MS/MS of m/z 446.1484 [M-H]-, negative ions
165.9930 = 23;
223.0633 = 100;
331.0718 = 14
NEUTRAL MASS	447.1561
CANDIDATE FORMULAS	C24H17N9O (+0.2 ppm), C22H26ClN3O5 (-0.9 ppm), C13H19F6N9O2 (-2.0 ppm), C14H23FN9O5P (+2.9 ppm); 100 CHNOPSFCl formulas within 5 ppm
FORMULA	C22H26ClN3O5
PRECURSOR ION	C22H25ClN3O5-
FRAGMENTS	223.0633 C11H12ClN2O-
SMILES	COc1cc(NC(=O)Cn2c3ccc(Cl)cc3c(=O)n2C(C)(C)C)cc(OC)c1OC
INSTRUMENT	Orbitrap ID-X
COLLISION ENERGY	30% (normalized)
